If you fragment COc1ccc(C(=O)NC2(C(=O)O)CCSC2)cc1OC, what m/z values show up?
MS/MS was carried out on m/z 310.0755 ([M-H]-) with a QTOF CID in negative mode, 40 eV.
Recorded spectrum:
121.030 32 C7H5O2-
122.038 10 C7H6O2-
136.053 100 C8H8O2-
137.061 16 C8H9O2-
164.048 17 C9H8O3-
175.027 10 C9H5NO3-
179.071 47
189.044 6 C10H7NO3-
190.051 68 C10H8NO3-
204.066 24 C11H10NO3-
205.074 10 C11H11NO3-
220.097 77 C12H14NO3-
